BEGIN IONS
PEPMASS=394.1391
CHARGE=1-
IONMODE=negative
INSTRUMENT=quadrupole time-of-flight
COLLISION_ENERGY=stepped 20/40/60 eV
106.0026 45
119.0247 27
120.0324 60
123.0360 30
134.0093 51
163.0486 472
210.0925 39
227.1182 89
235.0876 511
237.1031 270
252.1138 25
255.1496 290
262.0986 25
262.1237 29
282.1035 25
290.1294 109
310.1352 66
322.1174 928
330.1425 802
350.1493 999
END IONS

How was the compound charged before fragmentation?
[M-H]-
What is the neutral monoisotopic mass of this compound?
395.1457
Which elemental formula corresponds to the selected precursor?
C19H19F3N3O3-
What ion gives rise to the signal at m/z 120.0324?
C6H4N2O-
Composition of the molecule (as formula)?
C19H20F3N3O3
Propose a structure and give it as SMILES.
CCn1ncc(C(=O)N2CCC(C(=O)O)(c3ccccc3)CC2)c1C(F)(F)F
